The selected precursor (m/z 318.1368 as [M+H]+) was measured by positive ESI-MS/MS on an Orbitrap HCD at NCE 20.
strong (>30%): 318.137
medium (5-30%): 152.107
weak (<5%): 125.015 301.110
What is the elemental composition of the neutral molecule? C17H20ClN3O. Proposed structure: Clc1ccc(Cc2noc(CC3CC4CCC(C3)N4)n2)cc1.
